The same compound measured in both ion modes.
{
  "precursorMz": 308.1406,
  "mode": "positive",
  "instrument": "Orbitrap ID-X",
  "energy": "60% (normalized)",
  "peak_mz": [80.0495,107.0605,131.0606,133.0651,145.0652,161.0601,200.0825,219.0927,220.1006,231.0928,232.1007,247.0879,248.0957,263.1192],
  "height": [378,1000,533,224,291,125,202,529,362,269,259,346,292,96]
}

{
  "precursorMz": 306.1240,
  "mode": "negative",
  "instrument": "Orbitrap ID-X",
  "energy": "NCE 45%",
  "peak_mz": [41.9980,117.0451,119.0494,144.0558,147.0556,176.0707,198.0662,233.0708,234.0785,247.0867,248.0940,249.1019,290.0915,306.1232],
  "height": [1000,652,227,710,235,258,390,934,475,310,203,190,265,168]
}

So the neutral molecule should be 307.1333 from 308.1406 as [M+H]+, 307.1313 from 306.1240 as [M-H]-.
FORMULA	C18H17N3O2
FRAGMENTS	from the [M+H]+ precursor, 247.0879 C16H11N2O+; 220.1006 C15H12N2+; 219.0927 C15H11N2+; 131.0606 C8H7N2+; 107.0605 C6H7N2+
CLASS	Organoheterocyclic compounds > Benzodiazepines
SMILES	COc1ccc(C2Nc3ccccc3NC3=C2C(=O)NC3)cc1
